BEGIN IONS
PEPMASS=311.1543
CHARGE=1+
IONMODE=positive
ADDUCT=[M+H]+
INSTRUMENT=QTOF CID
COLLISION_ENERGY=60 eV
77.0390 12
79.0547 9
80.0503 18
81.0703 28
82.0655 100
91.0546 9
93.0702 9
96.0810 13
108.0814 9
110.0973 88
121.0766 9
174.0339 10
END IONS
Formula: C14H22N4O2S
Smiles: C1(c2cc(S(=O)(=O)NC34CCCC3NCC4)n(C)n2)CC1
